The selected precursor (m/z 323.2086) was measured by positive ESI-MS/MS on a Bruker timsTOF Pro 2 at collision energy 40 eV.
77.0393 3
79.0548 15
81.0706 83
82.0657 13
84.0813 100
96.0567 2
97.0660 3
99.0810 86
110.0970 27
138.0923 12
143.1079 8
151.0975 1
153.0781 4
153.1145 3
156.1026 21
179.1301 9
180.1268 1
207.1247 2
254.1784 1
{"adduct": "[M+H]+", "neutral_mass": "322.2005", "candidate_formulas": "C16H26N4O3 (+2.6 ppm), C15H31ClN2O3 (-3.1 ppm), C16H26F4N2 (-5.9 ppm), C13H30N4O3S (-7.9 ppm), C16H29ClF2N2 (+8.0 ppm); 17 CHNOPSFCl formulas within 10 ppm", "formula": "C16H26N4O3", "groups": "amide, piperidine", "smiles": "CC(OCC1CCCCO1)C(=O)N1CCCC(n2cncn2)C1", "name": "2-[(oxan-2-yl)methoxy]-1-[3-(1H-1,2,4-triazol-1-yl)piperidin-1-yl]propan-1-one"}
